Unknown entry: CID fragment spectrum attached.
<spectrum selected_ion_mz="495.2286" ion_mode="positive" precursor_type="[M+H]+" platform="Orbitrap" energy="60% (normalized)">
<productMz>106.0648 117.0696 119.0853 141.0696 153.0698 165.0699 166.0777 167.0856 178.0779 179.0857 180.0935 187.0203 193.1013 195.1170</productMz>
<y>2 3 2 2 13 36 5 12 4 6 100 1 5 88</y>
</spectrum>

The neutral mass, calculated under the [M+H]+ assumption, is 495.2286 - 1.0073 = 494.2213 Da.
My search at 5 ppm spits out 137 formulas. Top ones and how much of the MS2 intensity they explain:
C24H27F5N6 -0.8 ppm, 99%
C32H26N6 -1.2 ppm, 99%
C31H30N2O4 +1.6 ppm, 99%
Both C31H30N2O4 and C32H26N6 account for the product ions equally. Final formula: C31H30N2O4 (+1.6 ppm, RDBE 18).
Major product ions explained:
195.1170 C15H15+, loss of C16H16N2O4
193.1013 C15H13+, loss of C16H18N2O4
180.0935 C14H12+, loss of C17H19N2O4
179.0857 C14H11+, loss of C17H20N2O4
178.0779 C14H10+, loss of C17H21N2O4
Formula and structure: C31H30N2O4; Cc1ccc(C(NC(=O)Cc2ccc3oc(C(O)c4c(C)noc4C)cc3c2)c2ccccc2)c(C)c1
